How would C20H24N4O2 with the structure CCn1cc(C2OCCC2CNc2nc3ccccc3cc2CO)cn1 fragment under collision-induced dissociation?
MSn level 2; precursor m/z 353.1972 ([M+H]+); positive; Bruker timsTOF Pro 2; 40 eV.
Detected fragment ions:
strong (>30%): 142.066 [C10H8N+]
medium (5-30%): 167.119 [C9H15N2O+] 169.077 [C11H9N2+] 179.119 [C10H15N2O+] 187.087 [C11H11N2O+]
weak (<5%): 115.055 160.076 [C10H10NO+]
